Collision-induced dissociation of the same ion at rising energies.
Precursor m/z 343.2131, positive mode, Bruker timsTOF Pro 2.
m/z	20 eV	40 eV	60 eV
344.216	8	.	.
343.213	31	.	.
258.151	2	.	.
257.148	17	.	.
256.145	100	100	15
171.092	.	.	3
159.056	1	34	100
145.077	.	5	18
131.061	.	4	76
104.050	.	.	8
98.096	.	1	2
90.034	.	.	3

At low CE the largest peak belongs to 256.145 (C15H18N3O+); by high CE, 159.056 (C9H7N2O+) is largest.
Which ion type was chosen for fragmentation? [M+H]+. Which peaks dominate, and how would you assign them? 256.145 C15H18N3O+; 159.056 C9H7N2O+; 145.077 C9H9N2+; 131.061 C8H7N2+. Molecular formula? C19H26N4O2. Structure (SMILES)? Cc1nc2cc(C(=O)N3CCCCC3CN3CCOCC3)ccc2[nH]1.
